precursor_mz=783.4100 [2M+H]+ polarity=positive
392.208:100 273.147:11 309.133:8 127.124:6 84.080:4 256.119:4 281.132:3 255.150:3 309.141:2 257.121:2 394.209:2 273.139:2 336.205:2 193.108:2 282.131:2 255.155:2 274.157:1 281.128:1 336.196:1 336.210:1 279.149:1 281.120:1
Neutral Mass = 391.2008
Formula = C22H25N5O2
Fragments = 392.208 C22H26N5O2+, 309.133 C17H17N4O2+, 84.080 C5H10N+
Diagnostic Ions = 84.080 = tetrahydropyridinium (piperidine type)
Rdbe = 13
Smiles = Cc1c(C(=O)Nc2ccc(OCc3ccccc3)cc2)nnn1C1CCNCC1
Instrument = Bruker timsTOF Pro 2
Collision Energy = 40 eV
Ccs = 290.1
